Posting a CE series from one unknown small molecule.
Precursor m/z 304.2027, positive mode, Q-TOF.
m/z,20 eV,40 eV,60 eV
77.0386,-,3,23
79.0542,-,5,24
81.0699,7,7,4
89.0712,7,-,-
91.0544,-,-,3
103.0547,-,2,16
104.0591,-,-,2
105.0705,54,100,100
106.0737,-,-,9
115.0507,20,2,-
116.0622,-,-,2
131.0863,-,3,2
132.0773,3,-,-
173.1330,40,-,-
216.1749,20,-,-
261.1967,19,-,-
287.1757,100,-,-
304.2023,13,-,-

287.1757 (C17H23N2O2+) is most intense at low collision energy but is overtaken by 105.0705 (C8H9+) at high collision energy.
Give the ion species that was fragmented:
[M+H]+
MS2 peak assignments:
287.1757 C17H23N2O2+, 261.1967 C16H25N2O+, 216.1749 C15H22N+, 173.1330 C13H17+, 115.0507 C4H7N2O2+, 105.0705 C8H9+, 103.0547 C8H7+, 79.0542 C6H7+
Neutral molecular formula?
C17H25N3O2
What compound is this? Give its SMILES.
C(C)(NCC1(c2cccc(C)c2)CCCC1)C(=O)NC(N)=O
